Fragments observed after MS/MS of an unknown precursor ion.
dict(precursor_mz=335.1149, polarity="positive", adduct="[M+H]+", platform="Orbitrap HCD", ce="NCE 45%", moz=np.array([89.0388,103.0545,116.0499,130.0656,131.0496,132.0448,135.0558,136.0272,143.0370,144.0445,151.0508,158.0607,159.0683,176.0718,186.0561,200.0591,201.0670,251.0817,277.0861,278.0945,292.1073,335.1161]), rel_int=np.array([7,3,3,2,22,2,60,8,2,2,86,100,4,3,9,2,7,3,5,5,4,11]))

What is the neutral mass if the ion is [M+H]+? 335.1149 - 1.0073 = 334.1076 Da.
Within 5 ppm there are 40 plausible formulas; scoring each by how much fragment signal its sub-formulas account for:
C15H15FN4O4 -0.3 ppm, 98%
C16H19N2O4P -1.9 ppm, 96%
C9H16FN8O3P +2.8 ppm, 99%
C18H14N4O3 +3.1 ppm, 99%
Coverage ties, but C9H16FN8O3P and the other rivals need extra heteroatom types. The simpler C18H14N4O3 is right (+3.1 ppm; RDBE 14).
Which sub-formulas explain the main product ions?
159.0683 C10H9NO+, loss of C8H6N3O2
158.0607 C10H8NO+, loss of C8H7N3O2
Assign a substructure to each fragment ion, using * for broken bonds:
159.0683 *c1cc2ccccc2c(=O)n1C
158.0607 *c1cc2ccccc2c(=O)n1C
All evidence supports C18H14N4O3 with the connectivity COc1ccc(-c2noc(-c3cc4ccccc4c(=O)n3C)n2)cn1.
